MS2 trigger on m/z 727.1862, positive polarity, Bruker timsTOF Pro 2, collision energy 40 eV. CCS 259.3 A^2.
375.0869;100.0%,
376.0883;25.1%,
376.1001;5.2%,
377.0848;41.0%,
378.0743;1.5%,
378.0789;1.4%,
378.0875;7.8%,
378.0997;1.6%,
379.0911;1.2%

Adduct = [2M+Na]+
Formula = C20H17ClN2O2
Fragments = 375.0869 C20H17ClN2NaO2+
